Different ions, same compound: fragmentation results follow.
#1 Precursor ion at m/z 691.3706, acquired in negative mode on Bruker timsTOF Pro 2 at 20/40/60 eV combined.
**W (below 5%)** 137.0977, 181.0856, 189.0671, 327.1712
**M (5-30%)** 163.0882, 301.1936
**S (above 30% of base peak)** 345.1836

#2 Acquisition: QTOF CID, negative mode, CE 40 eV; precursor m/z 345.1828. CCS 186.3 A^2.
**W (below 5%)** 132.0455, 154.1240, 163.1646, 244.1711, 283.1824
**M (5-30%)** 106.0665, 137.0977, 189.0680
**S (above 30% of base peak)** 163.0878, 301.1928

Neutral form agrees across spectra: 346.1889 from 691.3706 as [2M-H]-, 346.1901 from 345.1828 as [M-H]-.
What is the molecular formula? C19H26N2O4. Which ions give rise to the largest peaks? from the [M-H]- precursor, 301.1928 C18H25N2O2-, 189.0680 C10H9N2O2-, 163.0878 C9H11N2O-, 137.0977 C9H13O-, 106.0665 C7H8N-. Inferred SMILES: CNC(=O)c1ccc(C)c(NC(=O)CC2(CC(=O)O)CCCCC2)c1.
